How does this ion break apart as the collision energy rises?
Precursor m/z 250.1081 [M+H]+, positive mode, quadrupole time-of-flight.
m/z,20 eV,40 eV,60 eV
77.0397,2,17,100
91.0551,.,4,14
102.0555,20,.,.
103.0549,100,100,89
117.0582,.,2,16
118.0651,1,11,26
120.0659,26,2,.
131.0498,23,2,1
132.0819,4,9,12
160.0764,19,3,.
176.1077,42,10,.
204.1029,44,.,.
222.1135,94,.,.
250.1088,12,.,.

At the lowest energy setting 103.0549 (C8H7+) is the base peak; at the highest, 77.0397 (C6H5+) is.
Fragments	222.1135 C12H16NO3+; 204.1029 C12H14NO2+; 176.1077 C11H14NO+; 160.0764 C10H10NO+; 132.0819 C9H10N+; 131.0498 C9H7O+; 120.0659 C4H10NO3+; 118.0651 C8H8N+
Formula	C13H15NO4
Smiles	c1cccc2c1CC2C(=O)NCC(C)(O)C(=O)O
